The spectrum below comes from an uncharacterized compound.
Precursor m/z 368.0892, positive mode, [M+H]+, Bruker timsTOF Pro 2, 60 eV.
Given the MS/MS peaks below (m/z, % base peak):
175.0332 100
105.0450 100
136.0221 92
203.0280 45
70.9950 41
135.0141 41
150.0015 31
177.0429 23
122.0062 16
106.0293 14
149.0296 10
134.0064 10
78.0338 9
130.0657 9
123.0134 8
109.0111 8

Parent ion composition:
C19H18N3OS2+
Determine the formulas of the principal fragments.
203.0280 C10H7N2OS+; 175.0332 C9H7N2S+; 136.0221 C7H6NS+
Which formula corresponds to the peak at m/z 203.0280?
C10H7N2OS+
Elemental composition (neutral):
C19H17N3OS2
Double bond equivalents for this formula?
13
Resolved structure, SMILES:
c1cccc2c1N(C(=O)c1sc(-c3ccccn3)nc1C)CCCS2
